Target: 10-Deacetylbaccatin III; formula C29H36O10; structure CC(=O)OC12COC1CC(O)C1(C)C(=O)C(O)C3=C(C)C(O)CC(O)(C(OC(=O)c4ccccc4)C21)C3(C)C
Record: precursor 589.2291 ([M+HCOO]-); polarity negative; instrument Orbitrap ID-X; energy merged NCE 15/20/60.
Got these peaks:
TALL [30-100%]:
121.0291 [C7H5O2-]	391.1749 [C21H27O7-]
MEDIUM [5-30%]:
543.2218 [C29H35O10-]
SHORT [0-5%]:
44.9978 [CHO2-]	421.1837
